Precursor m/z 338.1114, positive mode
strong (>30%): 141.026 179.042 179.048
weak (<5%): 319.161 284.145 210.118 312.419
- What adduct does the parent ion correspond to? [M+H]+
- Monoisotopic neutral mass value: 337.1038
- What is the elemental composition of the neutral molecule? C16H14F3N3O2
- What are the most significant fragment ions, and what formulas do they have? 141.026 C6H3F2N2+
- Translate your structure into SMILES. O=C(NCC1Cc2ccccc21)Nc1cc(C(F)(F)F)c[nH]c1=O
- Which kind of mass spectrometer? Bruker timsTOF Pro 2
- Which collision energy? 20/40/60 eV combined
- Collision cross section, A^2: 242.2
